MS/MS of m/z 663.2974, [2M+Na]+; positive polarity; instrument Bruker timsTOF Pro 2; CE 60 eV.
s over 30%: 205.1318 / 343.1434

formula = C17H21FN2O3
groups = amide, phenol, benzene ring, aryl fluoride
name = N-{1-[(cyclopropylmethyl)carbamoyl]cyclopentyl}-2-fluoro-6-hydroxybenzamide
smiles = O=C(NC1(C(=O)NCC2CC2)CCCC1)c1c(O)cccc1F
